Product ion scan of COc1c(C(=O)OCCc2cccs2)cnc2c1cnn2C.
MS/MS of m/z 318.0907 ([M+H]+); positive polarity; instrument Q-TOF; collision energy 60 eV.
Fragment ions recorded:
77.0393 31
93.0454 57
111.0272 79
120.0562 62
132.0562 94
148.0511 45
149.0591 37
176.0465 100
